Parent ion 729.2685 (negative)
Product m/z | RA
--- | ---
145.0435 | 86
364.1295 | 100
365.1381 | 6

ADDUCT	[2M-H]-
FORMULA	C20H19N3O4
GROUPS	amide, benzene ring
SMILES	O=C(CCn1ncc(=O)c2ccccc21)Nc1ccc2c(c1)OCCCO2
NAME	N-(3,4-dihydro-2H-1,5-benzodioxepin-7-yl)-3-(4-oxo-1,4-dihydrocinnolin-1-yl)propanamide
INSTRUMENT	Bruker timsTOF Pro 2
COLLISION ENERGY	20/40/60 eV combined
CCS	265.0
